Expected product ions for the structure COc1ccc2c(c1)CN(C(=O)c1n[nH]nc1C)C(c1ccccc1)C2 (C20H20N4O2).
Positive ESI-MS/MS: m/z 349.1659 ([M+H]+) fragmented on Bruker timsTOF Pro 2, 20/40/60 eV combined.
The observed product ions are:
91.0553: 9%
110.0359: 6%
115.0553: 31%
121.0659: 5%
130.0424: 3%
139.0620: 5%
145.0658: 15%
147.0689: 5%
160.0766: 5%
165.0708: 9%
178.0789: 3%
179.0860: 3%
180.0934: 2%
191.0866: 9%
192.0938: 8%
207.0829: 4%
208.0891: 13%
223.1124: 100%
238.1237: 11%
349.1662: 3%
